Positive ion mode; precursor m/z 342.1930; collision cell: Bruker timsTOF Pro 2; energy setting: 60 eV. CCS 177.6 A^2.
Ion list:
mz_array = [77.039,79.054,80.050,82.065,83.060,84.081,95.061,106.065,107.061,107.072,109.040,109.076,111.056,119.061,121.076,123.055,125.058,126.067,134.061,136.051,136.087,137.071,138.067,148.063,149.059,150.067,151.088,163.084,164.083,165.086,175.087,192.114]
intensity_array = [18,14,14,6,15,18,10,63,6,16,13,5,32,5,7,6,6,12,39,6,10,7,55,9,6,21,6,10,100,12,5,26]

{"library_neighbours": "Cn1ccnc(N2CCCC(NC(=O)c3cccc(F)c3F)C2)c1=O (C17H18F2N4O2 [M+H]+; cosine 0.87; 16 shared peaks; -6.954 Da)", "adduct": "[M+H]+", "formula": "C18H23N5O2", "diagnostic_ions": "84.081 = tetrahydropyridinium (piperidine type)", "smiles": "Cn1ccnc(N2CCCC(NC(=O)Cc3ccc(C)nc3)C2)c1=O", "name": "N-[1-(4-methyl-3-oxo-3,4-dihydropyrazin-2-yl)piperidin-3-yl]-2-(6-methylpyridin-3-yl)acetamide"}
